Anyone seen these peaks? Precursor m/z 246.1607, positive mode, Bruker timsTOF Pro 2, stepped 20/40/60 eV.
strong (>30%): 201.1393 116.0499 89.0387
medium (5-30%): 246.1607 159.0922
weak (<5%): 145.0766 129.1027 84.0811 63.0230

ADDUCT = [M+H]+
NEUTRAL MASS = 245.1528
NEUTRAL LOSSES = CH3NO (formamide (or NH3 + CO)) to 201.1393
FORMULA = C14H19N3O
RDBE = 7
GROUPS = amide, tertiary amine, nitrile, benzene ring
SMILES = CCCCN(CC(N)=O)Cc1ccc(C#N)cc1
